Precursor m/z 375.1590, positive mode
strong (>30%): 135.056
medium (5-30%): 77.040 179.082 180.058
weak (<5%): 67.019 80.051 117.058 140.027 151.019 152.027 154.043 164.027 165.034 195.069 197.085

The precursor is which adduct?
[M+H]+
Proposed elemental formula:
C19H23ClN4O2
Give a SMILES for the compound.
CC1Cc2c(C(=O)N3CCC(c4ccc(Cl)cn4)CC3)n[nH]c2C(C)O1
Instrument:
Bruker timsTOF Pro 2
Energy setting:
60 eV
Collision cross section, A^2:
190.8
